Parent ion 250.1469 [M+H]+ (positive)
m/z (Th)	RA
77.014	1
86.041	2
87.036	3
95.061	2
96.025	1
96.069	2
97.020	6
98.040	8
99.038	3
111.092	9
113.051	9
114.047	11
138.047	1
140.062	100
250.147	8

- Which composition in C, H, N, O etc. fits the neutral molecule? C12H16FN5
- Exercise: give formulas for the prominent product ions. 140.062 C6H7FN3+; 114.047 C4H5FN3+; 111.092 C6H11N2+; 97.020 C4H2FN2+
- SMILES: CC(C)c1nccn1CCNc1ncc(F)cn1
- Instrument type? Bruker timsTOF Pro 2
- Which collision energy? 20/40/60 eV combined
